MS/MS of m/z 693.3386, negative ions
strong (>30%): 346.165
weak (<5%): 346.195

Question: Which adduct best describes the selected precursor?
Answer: [2M-H]-
Question: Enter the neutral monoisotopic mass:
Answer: 347.1733
Question: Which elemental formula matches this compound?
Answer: C19H25NO5
Question: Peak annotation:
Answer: 346.165 C19H24NO5-
Question: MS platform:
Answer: Bruker timsTOF Pro 2
Question: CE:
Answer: 40 eV
Question: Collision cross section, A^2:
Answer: 258.8
